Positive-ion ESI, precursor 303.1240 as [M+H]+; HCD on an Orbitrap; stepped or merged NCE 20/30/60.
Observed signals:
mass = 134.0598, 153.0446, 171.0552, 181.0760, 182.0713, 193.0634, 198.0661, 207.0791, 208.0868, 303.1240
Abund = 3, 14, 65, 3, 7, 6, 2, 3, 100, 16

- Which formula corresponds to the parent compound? C18H14N4O
- Report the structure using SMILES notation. N1(c2cc(C#N)c3ccccc3n2)CC(Oc2ccncc2)C1
